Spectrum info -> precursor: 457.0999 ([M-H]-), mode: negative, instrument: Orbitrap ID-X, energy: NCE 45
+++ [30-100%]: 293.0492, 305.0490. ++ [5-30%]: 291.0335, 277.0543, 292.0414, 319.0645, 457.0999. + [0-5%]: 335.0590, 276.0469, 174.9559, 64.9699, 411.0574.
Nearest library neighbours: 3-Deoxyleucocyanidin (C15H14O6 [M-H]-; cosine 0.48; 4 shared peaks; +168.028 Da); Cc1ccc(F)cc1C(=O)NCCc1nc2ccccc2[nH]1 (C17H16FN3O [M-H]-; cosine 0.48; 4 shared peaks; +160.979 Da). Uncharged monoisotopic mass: 458.1082. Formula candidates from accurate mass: C27H17F3N2S (+1.6 ppm), C21H22N4O4S2 (-2.3 ppm), C17H31Cl2F3O2S2 (-5.0 ppm); 188 CHNOPSFCl formulas within 5 ppm. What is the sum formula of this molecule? C21H22N4O4S2. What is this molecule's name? RIP2 kinase inhibitor 1. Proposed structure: CC(C)(C)S(=O)(=O)c1cc2c(Nc3ccc4scnc4c3)ncnc2cc1OCCO.
